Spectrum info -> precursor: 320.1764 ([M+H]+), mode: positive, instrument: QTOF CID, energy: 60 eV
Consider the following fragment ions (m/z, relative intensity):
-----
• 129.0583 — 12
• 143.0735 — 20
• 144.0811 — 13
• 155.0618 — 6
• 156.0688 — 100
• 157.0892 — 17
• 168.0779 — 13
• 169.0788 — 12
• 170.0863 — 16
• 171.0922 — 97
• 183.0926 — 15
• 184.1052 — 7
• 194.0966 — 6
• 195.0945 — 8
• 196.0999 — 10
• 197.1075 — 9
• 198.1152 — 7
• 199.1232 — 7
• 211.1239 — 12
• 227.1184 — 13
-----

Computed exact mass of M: 319.1685. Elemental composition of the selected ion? C20H22N3O+. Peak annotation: 171.0922 C11H11N2+, 156.0688 C10H8N2+, 143.0735 C10H9N+. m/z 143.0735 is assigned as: C10H9N+. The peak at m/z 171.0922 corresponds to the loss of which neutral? C9H11NO. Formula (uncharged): C20H21N3O. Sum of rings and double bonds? 12. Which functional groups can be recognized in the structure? aniline nitrogen, benzene ring, pyridine, pyrrolidine. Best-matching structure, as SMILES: Cc1cccc2c(N3CCC(OCc4ccncc4)C3)ccnc12.
